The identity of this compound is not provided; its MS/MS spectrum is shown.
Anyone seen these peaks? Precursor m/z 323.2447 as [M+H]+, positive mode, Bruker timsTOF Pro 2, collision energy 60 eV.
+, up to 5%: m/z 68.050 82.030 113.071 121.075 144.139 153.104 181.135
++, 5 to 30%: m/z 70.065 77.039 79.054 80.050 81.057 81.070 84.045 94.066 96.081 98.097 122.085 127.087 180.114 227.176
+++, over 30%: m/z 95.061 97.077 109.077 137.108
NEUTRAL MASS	322.2369
FRAGMENTS	137.108 C8H13N2+; 109.077 C6H9N2+; 98.097 C6H12N+; 97.077 C5H9N2+; 95.061 C5H7N2+
FORMULA	C17H30N4O2
RDBE	5
GROUPS	urea; piperidine; pyrazole
SMILES	CCOCC1CCCN(C(=O)NC(C)Cn2nc(C)cc2C)C1
